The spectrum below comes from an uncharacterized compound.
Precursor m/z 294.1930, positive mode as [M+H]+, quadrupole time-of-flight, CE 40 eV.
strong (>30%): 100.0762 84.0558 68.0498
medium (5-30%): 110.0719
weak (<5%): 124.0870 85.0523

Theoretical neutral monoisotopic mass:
293.1852
Fragment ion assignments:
110.0719 C5H8N3+, 100.0762 C5H10NO+, 84.0558 C3H6N3+, 68.0498 C4H6N+
What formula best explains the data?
C14H23N5O2
Please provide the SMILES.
O=C(NC1CC1CC)N1CC(OC)CC1c1nncn1C
Can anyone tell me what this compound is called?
(2S,4R)-N-[(1R,2R)-2-ethylcyclopropyl]-4-methoxy-2-(4-methyl-4H-1,2,4-triazol-3-yl)pyrrolidine-1-carboxamide
